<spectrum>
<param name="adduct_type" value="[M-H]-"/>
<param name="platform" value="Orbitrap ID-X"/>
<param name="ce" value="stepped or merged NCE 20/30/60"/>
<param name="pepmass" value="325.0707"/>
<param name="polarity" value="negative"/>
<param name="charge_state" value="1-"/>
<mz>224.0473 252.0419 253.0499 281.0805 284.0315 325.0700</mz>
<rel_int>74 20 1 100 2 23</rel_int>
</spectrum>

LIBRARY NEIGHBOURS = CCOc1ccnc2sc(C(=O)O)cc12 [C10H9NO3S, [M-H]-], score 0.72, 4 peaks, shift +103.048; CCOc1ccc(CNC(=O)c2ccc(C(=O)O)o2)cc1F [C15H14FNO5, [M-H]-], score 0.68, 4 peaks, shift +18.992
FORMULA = C18H14O6
FRAGMENTS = 281.0805 C17H13O4-; 252.0419 C15H8O4-; 224.0473 C14H8O3-
CLASS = Anthracenecarboxylic acids and derivatives
SMILES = CCCc1c(C(=O)O)cc2c(c1O)C(=O)c1c(O)cccc1C2=O
